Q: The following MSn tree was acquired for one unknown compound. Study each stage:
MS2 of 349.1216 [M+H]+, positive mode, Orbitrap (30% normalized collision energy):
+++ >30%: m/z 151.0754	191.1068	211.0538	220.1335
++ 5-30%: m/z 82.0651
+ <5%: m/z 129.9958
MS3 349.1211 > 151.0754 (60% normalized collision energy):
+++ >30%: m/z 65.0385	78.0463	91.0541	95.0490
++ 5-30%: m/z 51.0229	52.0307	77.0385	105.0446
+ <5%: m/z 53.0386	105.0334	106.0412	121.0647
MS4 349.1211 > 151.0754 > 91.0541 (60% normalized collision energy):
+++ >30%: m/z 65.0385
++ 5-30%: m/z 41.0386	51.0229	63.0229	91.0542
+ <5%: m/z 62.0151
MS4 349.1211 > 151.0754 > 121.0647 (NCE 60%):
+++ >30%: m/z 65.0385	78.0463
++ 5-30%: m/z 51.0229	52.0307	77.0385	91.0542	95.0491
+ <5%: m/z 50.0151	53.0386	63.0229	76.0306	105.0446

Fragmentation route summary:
C17H21N2O4S+ -(C8H10N2O2S)-> C9H11O2+ -(C2H4O2)-> C7H7+
C17H21N2O4S+ -(C8H10N2O2S)-> C9H11O2+ -(CH2O)-> C8H9O+
Q: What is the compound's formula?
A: C17H20N2O4S
Q: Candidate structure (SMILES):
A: COc1ccc(C2CCCN2Cc2nc(C(=O)O)cs2)c(OC)c1
